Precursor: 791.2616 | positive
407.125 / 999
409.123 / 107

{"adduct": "[2M+Na]+", "formula": "C17H24N2O6S", "instrument": "Bruker timsTOF Pro 2", "collision_energy": "60 eV", "ccs": "281.1"}
